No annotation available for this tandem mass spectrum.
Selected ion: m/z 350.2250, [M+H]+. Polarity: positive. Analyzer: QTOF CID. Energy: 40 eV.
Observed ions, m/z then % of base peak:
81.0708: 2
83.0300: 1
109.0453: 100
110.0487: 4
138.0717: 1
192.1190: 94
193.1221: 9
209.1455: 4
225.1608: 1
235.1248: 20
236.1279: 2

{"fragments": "235.1248 C13H16FN2O+; 192.1190 C12H15FN+; 109.0453 C7H6F+", "formula": "C19H28FN3O2", "smiles": "O=C(NC1CCC(O)CC1)NC1CCN(Cc2ccccc2F)CC1"}
